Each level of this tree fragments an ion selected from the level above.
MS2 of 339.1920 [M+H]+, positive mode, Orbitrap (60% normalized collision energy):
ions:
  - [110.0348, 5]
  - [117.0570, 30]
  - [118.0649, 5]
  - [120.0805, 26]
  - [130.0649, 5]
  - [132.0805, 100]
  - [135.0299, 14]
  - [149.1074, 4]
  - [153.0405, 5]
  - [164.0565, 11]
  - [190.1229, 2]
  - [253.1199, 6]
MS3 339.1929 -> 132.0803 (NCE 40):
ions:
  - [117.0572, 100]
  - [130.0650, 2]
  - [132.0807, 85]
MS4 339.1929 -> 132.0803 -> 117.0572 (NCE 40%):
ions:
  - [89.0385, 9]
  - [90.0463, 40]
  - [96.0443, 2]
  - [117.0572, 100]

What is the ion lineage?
C18H23N6O+ -(C9H13N5O)-> C9H10N+ -(CH3)-> C8H7N+
{"formula": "C18H22N6O", "smiles": "CC(C)(C)n1ncc2c(=O)[nH]c(N3CCC(c4ccccn4)C3)nc21"}
